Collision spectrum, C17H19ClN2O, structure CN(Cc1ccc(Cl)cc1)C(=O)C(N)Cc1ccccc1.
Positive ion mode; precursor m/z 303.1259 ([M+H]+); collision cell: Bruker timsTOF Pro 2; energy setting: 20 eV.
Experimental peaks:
120.0812 100
125.0159 67
156.0581 61
244.0896 35
303.1269 22
Collision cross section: 176.1
